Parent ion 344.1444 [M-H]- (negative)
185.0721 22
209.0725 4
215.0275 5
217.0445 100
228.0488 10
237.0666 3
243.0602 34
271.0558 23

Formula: C18H23N3O2S
Groups: amide, thioether, benzene ring, pyrimidine
Name: N-methyl-2-[(5-methyl-4-oxo-6-phenyl-1,4-dihydropyrimidin-2-yl)sulfanyl]-N-(propan-2-yl)propanamide
Smiles: Cc1c(-c2ccccc2)[nH]c(SC(C)C(=O)N(C)C(C)C)nc1=O
Instrument: Bruker timsTOF Pro 2
Collision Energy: 40 eV
Ccs: 189.4
